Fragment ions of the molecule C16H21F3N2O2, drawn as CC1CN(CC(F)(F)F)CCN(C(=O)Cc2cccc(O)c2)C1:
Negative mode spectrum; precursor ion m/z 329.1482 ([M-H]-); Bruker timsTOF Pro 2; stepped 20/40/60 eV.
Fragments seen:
- strong (> 30 %): 329.1483 [C16H20F3N2O2-] / 309.1426 [C16H19F2N2O2-]
- medium (5–30 %): 289.1367 [C16H18FN2O2-] / 269.1302 [C16H17N2O2-] / 176.0719 [C10H10NO2-] / 133.0295 [C8H5O2-] / 107.0507 [C7H7O-] / 106.0426 [C7H6O-]
- weak (≤ 5 %): 241.1356 / 213.1031 [C13H13N2O-]
